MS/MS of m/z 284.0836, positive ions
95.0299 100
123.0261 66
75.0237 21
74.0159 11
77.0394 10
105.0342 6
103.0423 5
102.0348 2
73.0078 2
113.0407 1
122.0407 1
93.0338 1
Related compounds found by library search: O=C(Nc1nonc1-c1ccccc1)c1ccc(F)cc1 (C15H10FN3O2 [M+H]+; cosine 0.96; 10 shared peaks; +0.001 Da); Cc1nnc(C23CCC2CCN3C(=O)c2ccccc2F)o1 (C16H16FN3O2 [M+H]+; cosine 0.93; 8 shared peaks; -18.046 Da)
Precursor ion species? [M+H]+
Molecular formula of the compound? C15H10FN3O2
Substructure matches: amide; benzene ring; aryl fluoride
Structural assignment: c1(C(=O)Nc2nonc2-c2ccccc2)ccccc1F
Instrument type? Bruker timsTOF Pro 2
CE: 60 eV
CCS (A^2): 157.1
